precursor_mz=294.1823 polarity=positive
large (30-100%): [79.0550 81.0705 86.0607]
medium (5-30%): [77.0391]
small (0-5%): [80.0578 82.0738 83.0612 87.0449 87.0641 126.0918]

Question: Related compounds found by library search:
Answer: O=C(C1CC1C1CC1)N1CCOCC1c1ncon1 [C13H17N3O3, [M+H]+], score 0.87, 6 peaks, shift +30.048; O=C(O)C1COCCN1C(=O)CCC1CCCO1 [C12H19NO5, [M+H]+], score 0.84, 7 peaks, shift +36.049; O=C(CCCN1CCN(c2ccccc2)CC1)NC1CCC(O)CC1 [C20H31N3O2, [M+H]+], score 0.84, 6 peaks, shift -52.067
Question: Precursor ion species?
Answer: [M+H]+
Question: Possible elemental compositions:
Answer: C12H24FN3O4 (-0.2 ppm), C15H23N3O3 (+3.7 ppm), C9H24N7O2P (+7.2 ppm), C12H27N3O3S (-7.8 ppm); 14 CHNOPSFCl formulas within 10 ppm
Question: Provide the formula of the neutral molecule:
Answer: C15H23N3O3
Question: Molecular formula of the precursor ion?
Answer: C15H24N3O3+
Question: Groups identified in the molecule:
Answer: carboxylic acid, amide, imidazole
Question: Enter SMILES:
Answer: C1CC(NC(=O)CCCn2ccnc2C)CCC1C(=O)O
Question: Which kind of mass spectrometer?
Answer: Bruker timsTOF Pro 2
Question: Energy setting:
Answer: 60 eV
